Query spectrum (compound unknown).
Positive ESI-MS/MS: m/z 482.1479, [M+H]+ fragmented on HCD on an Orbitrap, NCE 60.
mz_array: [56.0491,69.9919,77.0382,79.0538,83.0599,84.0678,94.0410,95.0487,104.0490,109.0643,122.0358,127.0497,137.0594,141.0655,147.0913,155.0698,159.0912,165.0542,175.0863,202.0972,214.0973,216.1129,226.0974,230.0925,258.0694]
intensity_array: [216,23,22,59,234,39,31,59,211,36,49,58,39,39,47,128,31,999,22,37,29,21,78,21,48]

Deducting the [M+H]+ adduct from the precursor gives 482.1479 - 1.0073 = 481.1406 Da.
Taking C23H23N5O5S from the 164 candidates at 5 ppm (-2.8 ppm error, RDBE 15).
Observed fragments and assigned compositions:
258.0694 C13H12N3OS+, loss of C10H12N2O4
226.0974 C13H12N3O+, loss of C10H12N2O4S
202.0972 C11H12N3O+, loss of C12H12N2O4S
147.0913 C9H11N2+, loss of C14H13N3O5S
137.0594 C8H9O2+, loss of C15H15N5O3S
95.0487 C6H7O+, loss of C17H17N5O4S
84.0678 C4H8N2+, loss of C19H16N3O5S
83.0599 C4H7N2+, loss of C19H17N3O5S
79.0538 C6H7+, loss of C17H17N5O5S
Conclusion: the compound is COc1ccc(-c2nnc(SCC(=O)Nc3c(C)n(C)n(-c4ccccc4)c3=O)o2)cc1OC, formula C23H23N5O5S.
